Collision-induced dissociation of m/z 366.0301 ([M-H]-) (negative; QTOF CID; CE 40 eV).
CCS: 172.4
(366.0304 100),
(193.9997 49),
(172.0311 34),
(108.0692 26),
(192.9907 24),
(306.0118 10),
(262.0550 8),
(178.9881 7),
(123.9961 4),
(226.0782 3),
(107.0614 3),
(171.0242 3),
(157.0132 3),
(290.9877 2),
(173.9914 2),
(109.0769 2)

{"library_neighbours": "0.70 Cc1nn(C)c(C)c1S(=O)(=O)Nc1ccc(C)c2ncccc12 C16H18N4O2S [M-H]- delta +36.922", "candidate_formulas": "C13H13ClF3N3O2S (+1.3 ppm), C17H10N3O5P (+4.3 ppm), C14H6FN9OS (-7.2 ppm); 149 CHNOPSFCl formulas within 10 ppm", "formula": "C13H13ClF3N3O2S", "smiles": "Cc1nn(C)c(C)c1S(=O)(=O)Nc1ccc(Cl)cc1C(F)(F)F"}
